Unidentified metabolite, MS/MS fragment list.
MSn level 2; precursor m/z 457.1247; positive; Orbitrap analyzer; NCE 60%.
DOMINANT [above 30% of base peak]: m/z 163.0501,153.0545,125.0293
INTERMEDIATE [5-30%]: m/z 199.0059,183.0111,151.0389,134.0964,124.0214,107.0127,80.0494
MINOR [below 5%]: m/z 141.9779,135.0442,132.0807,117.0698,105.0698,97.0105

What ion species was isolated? [M+H]+
Elemental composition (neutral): C23H24N2O4S2
Can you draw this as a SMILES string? c1(C(CNS(=O)(=O)c2ccc3c(c2)OCCO3)N2CCc3ccccc3C2)ccsc1
